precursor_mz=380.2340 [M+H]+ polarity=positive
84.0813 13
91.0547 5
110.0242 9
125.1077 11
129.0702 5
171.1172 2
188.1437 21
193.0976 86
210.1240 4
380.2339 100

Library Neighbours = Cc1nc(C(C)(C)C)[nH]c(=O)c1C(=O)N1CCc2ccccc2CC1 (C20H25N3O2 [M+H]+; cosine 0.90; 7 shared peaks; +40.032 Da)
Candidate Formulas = C23H29N3O2 (+2.0 ppm), C15H33N5O4S (+3.7 ppm), C11H26F5N9 (+9.5 ppm); 36 CHNOPSFCl formulas within 10 ppm
Formula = C23H29N3O2
Precursor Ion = C23H30N3O2+
Fragments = 193.0976 C10H13N2O2+; 188.1437 C13H18N+; 125.1077 C7H13N2+; 91.0547 C7H7+; 84.0813 C5H10N+
Smiles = Cc1nc(C(C)(C)C)[nH]c(=O)c1C(=O)N1C2CCC1CC(c1ccccc1)C2
Name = 2-tert-butyl-6-methyl-5-[(1R,3R,5S)-3-phenyl-8-azabicyclo[3.2.1]octane-8-carbonyl]-3,4-dihydropyrimidin-4-one
Instrument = Bruker timsTOF Pro 2
Collision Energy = 20/40/60 eV combined
Ccs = 200.2
